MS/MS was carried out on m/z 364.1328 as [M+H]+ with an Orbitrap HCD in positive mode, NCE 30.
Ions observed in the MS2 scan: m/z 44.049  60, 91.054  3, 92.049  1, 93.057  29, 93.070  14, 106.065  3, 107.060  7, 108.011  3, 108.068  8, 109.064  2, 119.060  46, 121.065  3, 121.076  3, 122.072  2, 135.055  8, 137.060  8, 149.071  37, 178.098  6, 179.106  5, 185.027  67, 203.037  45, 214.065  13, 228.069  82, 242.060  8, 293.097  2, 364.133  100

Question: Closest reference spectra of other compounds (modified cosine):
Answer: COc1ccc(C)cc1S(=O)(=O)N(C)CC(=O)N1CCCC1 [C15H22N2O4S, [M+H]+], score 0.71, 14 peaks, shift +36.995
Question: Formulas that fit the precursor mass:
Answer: C17H21N3O4S (+0.7 ppm), C12H24F2NO7P (-0.9 ppm), C12H19ClF5N5 (+1.7 ppm); 49 CHNOPSFCl formulas within 5 ppm
Question: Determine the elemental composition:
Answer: C17H21N3O4S
Question: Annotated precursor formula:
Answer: C17H22N3O4S+
Question: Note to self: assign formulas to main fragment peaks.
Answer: 228.069 C10H14NO3S+; 185.027 C8H9O3S+; 149.071 C8H9N2O+; 135.055 C7H7N2O+; 119.060 C7H7N2+; 93.070 C7H9+; 93.057 C6H7N+; 44.049 C2H6N+
Question: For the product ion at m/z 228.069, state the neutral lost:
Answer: C7H8N2O
Question: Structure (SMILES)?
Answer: COc1ccc(C)cc1S(=O)(=O)N(C)CC(=O)NCc1ccncc1
Question: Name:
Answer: 2-[[(2-methoxy-5-methylphenyl)sulfonyl](methyl)amino]-N-(4-pyridinylmethyl)acetamide
